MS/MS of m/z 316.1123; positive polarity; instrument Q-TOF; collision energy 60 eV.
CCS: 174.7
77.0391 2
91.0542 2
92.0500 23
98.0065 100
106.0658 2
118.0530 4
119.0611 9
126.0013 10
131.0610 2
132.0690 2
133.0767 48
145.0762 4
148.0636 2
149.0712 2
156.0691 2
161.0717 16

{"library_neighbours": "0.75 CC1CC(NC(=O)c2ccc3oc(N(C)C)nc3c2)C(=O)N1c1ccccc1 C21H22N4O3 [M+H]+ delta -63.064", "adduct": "[M+H]+", "formula": "C16H17N3O2S", "name": "1,3-dimethyl-5-(2-methyl-1,3-thiazole-5-carbonyl)-2,3,4,5-tetrahydro-1H-1,5-benzodiazepin-2-one", "smiles": "Cc1ncc(C(=O)N2CC(C)C(=O)N(C)c3ccccc32)s1"}
